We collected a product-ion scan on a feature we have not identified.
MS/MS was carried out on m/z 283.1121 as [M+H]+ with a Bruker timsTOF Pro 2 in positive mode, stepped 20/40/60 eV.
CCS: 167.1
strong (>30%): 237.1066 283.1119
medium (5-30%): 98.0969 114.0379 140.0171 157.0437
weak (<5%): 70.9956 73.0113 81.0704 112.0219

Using [M+H]+, the arithmetic 283.1121 - 1.0073 gives 282.1048 Da for M.
We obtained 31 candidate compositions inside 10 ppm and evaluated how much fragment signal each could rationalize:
C13H18N2O3S +3.6 ppm, 100%
C7H19N6O2PS +7.2 ppm, 100%
C8H16F2N6OS -9.3 ppm, 100%
Result: C13H18N2O3S (+3.6 ppm, RDBE 6). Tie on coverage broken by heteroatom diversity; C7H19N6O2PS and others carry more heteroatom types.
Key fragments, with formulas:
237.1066 C12H17N2OS+, loss of formic acid (or H2O + CO) (CH2O2)
157.0437 C6H9N2OS+, loss of C7H10O2
140.0171 C6H6NOS+, loss of C7H13NO2
114.0379 C5H8NS+, loss of C8H11NO3
98.0969 C6H12N+, loss of C7H7NO3S
Proposed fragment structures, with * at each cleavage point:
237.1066 *C1(NC(=O)c2sc(C)nc2C)CCCCC1
157.0437 *NC(=O)c1sc(C)nc1C
140.0171 *C(=O)c1sc(C)nc1C
114.0379 *c1sc(C)nc1C
Our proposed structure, C1CCCCC1(NC(=O)c1sc(C)nc1C)C(=O)O, matches the formula C13H18N2O3S.
